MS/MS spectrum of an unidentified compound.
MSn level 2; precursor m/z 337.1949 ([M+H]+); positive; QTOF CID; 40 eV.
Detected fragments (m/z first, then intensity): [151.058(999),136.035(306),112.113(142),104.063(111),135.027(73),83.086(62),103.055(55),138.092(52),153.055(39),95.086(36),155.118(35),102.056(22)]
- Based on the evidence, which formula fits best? C18H28N2O2S
- Write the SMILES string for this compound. COC1(C)CCCN(C(=O)NC(C)c2ccc(SC)cc2)CC1
- Name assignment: 4-methoxy-4-methyl-N-[(1R)-1-[4-(methylsulfanyl)phenyl]ethyl]azepane-1-carboxamide
